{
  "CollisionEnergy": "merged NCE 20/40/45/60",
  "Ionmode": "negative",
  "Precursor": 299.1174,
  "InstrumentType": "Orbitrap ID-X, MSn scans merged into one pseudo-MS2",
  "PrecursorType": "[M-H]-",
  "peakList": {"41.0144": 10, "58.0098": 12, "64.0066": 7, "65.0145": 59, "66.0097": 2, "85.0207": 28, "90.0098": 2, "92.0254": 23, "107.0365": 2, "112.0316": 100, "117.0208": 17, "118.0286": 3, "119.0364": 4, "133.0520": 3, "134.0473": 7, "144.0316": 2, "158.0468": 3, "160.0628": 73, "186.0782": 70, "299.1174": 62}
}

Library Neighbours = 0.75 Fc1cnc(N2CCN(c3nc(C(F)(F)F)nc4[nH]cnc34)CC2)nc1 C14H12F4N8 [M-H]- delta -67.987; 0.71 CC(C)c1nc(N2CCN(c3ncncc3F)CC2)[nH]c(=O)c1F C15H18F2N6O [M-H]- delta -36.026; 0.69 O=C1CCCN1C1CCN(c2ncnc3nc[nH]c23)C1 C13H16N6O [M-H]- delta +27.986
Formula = C13H13FN8
Fragments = 186.0782 C9H8N5-, 160.0628 C7H6N5-, 134.0473 C5H4N5-, 119.0364 C5H3N4-, 117.0208 C5HN4-, 112.0316 C4H3FN3-, 92.0254 C4H2N3-
Smiles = Fc1cnc(N2CCN(c3ncnc4nc[nH]c34)CC2)nc1
